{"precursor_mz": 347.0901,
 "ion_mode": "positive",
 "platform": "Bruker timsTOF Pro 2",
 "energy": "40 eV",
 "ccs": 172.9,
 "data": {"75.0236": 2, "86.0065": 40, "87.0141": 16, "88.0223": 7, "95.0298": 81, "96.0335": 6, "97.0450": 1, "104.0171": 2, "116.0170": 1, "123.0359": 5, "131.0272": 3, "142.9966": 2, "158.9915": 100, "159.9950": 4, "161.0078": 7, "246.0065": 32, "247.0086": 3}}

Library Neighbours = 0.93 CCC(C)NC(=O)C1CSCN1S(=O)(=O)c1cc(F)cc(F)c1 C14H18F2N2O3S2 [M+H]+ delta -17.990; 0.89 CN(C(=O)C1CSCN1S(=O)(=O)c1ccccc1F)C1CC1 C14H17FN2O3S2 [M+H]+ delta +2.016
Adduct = [M+H]+
Candidate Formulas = C14H17ClF2N4S (-0.7 ppm), C14H11FN6O4 (+0.7 ppm), C14H19FN2O3S2 (+2.1 ppm), C9H12ClFN10O2 (+3.2 ppm), C8H20FN6O2PS2 (+5.0 ppm); 108 CHNOPSFCl formulas within 10 ppm
Formula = C14H19FN2O3S2
Fragments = 246.0065 C9H9FNO2S2+, 158.9915 C6H4FO2S+, 95.0298 C6H4F+, 87.0141 C3H5NS+, 86.0065 C3H4NS+
Rdbe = 6
Groups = amide; sulfonamide; thioether; benzene ring; aryl fluoride
Smiles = CC(C)(C)NC(=O)C1CSCN1S(=O)(=O)c1cccc(F)c1
